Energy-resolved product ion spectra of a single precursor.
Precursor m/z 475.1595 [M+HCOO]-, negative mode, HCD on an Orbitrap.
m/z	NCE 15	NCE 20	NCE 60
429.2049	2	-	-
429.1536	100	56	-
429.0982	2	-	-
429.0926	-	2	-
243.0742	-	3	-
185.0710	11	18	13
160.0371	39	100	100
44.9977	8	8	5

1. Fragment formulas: 429.1536 C22H20F3N4O2-
2. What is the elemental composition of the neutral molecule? C22H21F3N4O2
3. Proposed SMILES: Cc1ccc(-c2ccc(=O)n(CCCNC(=O)Nc3cccc(C(F)(F)F)c3)n2)cc1
